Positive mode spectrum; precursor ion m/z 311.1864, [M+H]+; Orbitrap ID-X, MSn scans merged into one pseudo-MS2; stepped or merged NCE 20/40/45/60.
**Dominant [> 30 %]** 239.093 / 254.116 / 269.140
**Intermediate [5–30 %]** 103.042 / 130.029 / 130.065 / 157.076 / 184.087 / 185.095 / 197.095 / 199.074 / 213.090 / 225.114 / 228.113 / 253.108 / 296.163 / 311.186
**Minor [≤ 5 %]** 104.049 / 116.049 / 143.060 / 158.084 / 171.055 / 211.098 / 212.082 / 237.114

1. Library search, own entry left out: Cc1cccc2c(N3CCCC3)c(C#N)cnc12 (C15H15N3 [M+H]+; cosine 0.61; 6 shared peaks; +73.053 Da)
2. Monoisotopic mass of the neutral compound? 310.1794
3. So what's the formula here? C18H22N4O
4. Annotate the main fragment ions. 269.140 C15H17N4O+; 254.116 C14H14N4O+; 253.108 C14H13N4O+; 185.095 C11H11N3+; 184.087 C11H10N3+
5. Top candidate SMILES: COc1ccccc1-c1c(C)nn2c(NC(C)C)cc(C)nc12
